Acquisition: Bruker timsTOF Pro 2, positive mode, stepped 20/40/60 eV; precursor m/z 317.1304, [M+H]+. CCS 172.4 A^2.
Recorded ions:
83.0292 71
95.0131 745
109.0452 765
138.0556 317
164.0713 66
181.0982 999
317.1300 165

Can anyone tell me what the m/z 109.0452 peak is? C7H6F+. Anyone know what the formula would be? C17H17FN2O3. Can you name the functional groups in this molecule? amide; benzene ring; piperazine; furan; aryl fluoride. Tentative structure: O=C(Cc1ccccc1F)N1CCN(C(=O)c2ccco2)CC1. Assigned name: 2-(2-fluorophenyl)-1-[4-(furan-2-carbonyl)piperazin-1-yl]ethan-1-one.
